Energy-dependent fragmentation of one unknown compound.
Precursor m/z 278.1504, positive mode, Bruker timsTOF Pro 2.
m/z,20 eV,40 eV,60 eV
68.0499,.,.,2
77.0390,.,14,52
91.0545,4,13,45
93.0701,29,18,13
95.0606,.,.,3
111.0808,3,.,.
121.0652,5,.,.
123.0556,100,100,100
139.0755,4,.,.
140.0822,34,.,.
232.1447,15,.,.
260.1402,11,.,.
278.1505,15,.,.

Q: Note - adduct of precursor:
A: [M+H]+
Q: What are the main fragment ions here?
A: 260.1402 C14H18N3O2+, 232.1447 C13H18N3O+, 140.0822 C6H10N3O+, 123.0556 C6H7N2O+, 93.0701 C7H9+, 91.0545 C7H7+, 77.0390 C6H5+
Q: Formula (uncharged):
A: C14H19N3O3
Q: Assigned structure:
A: OC(=O)C1CC2CC(NC(=O)c3nn(C)cc3C)C2C1
Q: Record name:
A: rac-(1R,5R,6S)-6-(1,4-dimethyl-1H-pyrazole-3-amido)bicyclo[3.2.0]heptane-3-carboxylic acid
